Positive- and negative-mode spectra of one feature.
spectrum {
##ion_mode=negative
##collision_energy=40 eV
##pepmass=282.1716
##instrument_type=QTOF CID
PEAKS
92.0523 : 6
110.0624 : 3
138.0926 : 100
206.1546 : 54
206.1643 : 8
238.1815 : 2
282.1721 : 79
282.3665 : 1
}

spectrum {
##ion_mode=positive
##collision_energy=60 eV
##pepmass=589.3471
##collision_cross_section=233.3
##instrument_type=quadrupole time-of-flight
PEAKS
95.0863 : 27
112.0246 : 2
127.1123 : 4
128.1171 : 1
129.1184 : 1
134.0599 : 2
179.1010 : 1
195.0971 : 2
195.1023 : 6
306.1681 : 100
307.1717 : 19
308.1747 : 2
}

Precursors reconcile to 283.1789 from 282.1716 as [M-H]-, 283.1789 from 589.3471 as [2M+Na]+.
FORMULA	C15H25NO4
FRAGMENTS	from the [2M+Na]+ precursor, 306.1681 C15H25NNaO4+; 195.1023 C11H15O3+; 127.1123 C8H15O+; 95.0863 C7H11+
SMILES	COCCC1(C(=O)N2CCC(C(=O)O)CC2)CCCC1
